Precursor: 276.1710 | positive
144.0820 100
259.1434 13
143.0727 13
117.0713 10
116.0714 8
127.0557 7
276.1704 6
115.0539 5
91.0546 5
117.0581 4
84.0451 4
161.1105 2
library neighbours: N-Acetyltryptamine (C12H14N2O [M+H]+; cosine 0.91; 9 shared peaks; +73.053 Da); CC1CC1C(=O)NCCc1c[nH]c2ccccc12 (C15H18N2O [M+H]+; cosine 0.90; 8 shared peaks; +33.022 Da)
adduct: [M+H]+
candidate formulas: C15H21N3O2 (+1.3 ppm), C10H22ClN7 (+4.4 ppm), C8H18FN9O (+6.9 ppm); 8 CHNOPSFCl formulas within 10 ppm
formula: C15H21N3O2
fragments: 259.1434 C15H19N2O2+; 144.0820 C10H10N+; 143.0727 C10H9N+; 127.0557 C10H7+; 116.0714 C5H10NO2+
smiles: COC(CN)CC(=O)NCCc1c[nH]c2ccccc12
instrument: Bruker timsTOF Pro 2
collision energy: 20/40/60 eV combined
ccs: 159.2
